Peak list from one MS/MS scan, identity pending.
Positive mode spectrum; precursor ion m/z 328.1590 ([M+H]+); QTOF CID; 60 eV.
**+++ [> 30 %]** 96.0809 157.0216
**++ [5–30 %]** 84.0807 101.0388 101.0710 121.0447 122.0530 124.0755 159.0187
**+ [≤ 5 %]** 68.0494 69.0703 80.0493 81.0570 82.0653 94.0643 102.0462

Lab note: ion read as [M+H]+, so M = 328.1590 - 1.0073 = 327.1517 Da.
33 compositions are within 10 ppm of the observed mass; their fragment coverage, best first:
C16H23ClFN3O +1.1 ppm, 100%
C15H23FN3O2P +1.6 ppm, 94%
C14H19F2N5O2 +3.2 ppm, 94%
C14H22FN5OS -3.6 ppm, 94%
Scoring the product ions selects C16H23ClFN3O (mass error +1.1 ppm, RDBE 6).
Interpretation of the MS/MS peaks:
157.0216 C8H7ClF+, loss of C8H17N3O
122.0530 C8H7F+, loss of C8H17ClN3O
101.0388 C8H5+, loss of C8H19ClFN3O
96.0809 C6H10N+, loss of C10H14ClFN2O
84.0807 C5H10N+, loss of C11H14ClFN2O; tetrahydropyridinium (piperidine type)
Here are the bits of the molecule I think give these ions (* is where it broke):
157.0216 *Cc1c(F)cc(C)cc1Cl
122.0530 *Cc1c(*)cc(C)cc1F
96.0809 *CN1CCC(*)CC1
84.0807 *C1CCN(*)CC1
Result: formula C16H23ClFN3O, SMILES N1(CC(=O)NC)CCC(NCc2c(F)cc(C)cc2Cl)CC1
